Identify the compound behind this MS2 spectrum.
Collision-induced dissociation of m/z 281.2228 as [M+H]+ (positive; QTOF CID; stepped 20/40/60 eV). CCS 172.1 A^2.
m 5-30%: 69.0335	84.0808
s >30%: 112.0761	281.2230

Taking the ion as [M+H]+, the neutral mass is 281.2228 - 1.0073 = 280.2155 Da.
Entry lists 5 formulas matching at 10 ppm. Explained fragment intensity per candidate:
C9H28N8S -0.9 ppm, 7%
C16H28N2O2 +1.6 ppm, 100%
C11H29ClN6 +4.6 ppm, 0%
C9H25FN8O +7.1 ppm, 7%
Fragments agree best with C16H28N2O2, which has 4 rings plus double bonds and a +1.6 ppm error.
Diagnostic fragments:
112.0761 C6H10NO+, loss of C10H19NO
84.0808 C5H10N+, loss of C11H19NO2
69.0335 C4H5O+, loss of C12H24N2O
Product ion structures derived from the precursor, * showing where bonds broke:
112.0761 *CCN1CCCC1=O
69.0335 *CCCC(*)=O
Annotation: O=C1CCCN1CCN1CCOC(C2CCCCC2)C1, C16H28N2O2
